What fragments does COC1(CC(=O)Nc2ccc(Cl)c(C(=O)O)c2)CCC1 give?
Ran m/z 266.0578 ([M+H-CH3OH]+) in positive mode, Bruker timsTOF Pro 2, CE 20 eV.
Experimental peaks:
<pre>
1) 69.070|0.10
2) 95.050|0.03
3) 134.023|0.03
4) 154.006|0.12
5) 170.001|0.46
6) 179.985|0.02
7) 196.017|0.03
8) 197.995|1.00
9) 224.048|0.39
10) 248.047|0.18
11) 266.058|0.73
</pre>
Ion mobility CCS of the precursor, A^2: 173.0
